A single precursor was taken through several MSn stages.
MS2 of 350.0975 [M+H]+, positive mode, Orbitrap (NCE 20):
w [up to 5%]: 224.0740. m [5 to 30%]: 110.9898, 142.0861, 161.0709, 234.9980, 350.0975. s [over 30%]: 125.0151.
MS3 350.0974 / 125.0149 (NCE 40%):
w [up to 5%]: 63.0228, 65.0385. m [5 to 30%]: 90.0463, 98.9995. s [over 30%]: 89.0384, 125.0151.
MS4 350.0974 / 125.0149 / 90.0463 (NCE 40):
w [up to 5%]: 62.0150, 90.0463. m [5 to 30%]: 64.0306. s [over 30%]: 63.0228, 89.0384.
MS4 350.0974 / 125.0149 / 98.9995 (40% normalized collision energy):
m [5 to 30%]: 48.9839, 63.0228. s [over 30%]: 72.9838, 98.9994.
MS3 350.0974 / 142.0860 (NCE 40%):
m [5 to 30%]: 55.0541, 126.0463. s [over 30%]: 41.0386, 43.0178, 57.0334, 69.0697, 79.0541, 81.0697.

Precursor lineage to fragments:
C18H21ClNO2S+, minus C11H15NO2S gives C7H6Cl+, minus Cl gives C7H6+
C18H21ClNO2S+, minus C11H15NO2S gives C7H6Cl+, minus C2H2 gives C5H4Cl+
C18H21ClNO2S+, minus C11H9ClS gives C7H12NO2+
formula	C18H20ClNO2S
smiles	O=C(c1ccsc1)N1CCC(COCc2ccc(Cl)cc2)CC1
